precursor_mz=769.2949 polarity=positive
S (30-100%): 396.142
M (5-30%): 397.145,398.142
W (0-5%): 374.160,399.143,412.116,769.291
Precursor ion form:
[2M+Na]+
Candidate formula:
C18H25F2NO3S
Which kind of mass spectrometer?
Bruker timsTOF Pro 2
Collision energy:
20/40/60 eV combined
Collision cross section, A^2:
269.3
